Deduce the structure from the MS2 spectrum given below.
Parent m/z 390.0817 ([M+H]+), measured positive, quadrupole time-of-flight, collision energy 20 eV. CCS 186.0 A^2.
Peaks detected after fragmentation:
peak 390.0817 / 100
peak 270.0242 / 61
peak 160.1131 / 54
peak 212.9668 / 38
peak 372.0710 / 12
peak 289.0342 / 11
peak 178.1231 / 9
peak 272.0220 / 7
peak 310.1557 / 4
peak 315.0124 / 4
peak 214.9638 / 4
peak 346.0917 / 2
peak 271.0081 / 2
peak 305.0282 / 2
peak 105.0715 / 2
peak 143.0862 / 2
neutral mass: 389.0739
formula: C18H20BrN3O2
smiles: CC1CN(C(=O)c2[nH]nc(C3CC3)c2Br)CC(c2ccccc2)O1
